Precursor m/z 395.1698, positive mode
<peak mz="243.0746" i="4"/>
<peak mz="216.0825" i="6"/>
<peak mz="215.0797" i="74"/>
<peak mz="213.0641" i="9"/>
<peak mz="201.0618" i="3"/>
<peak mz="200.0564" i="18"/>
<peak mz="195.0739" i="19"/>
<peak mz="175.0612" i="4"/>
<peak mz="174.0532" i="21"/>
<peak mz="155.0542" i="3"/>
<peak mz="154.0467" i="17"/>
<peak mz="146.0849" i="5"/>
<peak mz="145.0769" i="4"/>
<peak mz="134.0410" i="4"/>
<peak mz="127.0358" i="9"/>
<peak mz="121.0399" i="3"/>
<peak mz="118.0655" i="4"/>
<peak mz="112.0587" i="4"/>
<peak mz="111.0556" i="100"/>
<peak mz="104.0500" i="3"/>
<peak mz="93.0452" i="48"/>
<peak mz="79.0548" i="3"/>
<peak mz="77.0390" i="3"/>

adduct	[M+H]+
formula	C19H21F3N4O2
precursor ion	C19H22F3N4O2+
smiles	Cc1nc2c(c(C(F)(F)F)n1)CC(C(=O)Nc1cccnc1OC(C)C)CC2
instrument	Bruker timsTOF Pro 2
collision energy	60 eV
ccs	186.6
